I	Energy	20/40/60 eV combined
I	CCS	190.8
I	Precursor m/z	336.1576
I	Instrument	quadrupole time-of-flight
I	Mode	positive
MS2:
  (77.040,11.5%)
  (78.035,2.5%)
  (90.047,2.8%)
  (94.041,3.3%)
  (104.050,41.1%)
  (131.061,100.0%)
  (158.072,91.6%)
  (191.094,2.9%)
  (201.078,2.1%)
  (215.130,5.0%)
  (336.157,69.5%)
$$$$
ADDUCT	[M+H]+
NEUTRAL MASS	335.1495
FORMULA	C17H17N7O
PRECURSOR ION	C17H18N7O+
FRAGMENTS	215.130 C12H15N4+; 158.072 C9H8N3+; 77.040 C6H5+
DIAGNOSTIC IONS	77.040 = phenyl
SMILES	Nc1nccnc1C(=O)N(Cc1ccc(-n2cncn2)cc1)C1CC1
